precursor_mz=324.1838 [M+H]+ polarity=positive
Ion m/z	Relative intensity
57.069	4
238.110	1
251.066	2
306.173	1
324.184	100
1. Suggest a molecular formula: C17H26ClN3O
2. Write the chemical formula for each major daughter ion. 57.069 C4H9+
3. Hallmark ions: 57.069 = butyl cation
4. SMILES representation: C(C)(C)(C)C(=O)Nc1cccc(Cl)c1N1CCN(CC)CC1
5. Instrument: Orbitrap ID-X
6. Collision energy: 20% (normalized)
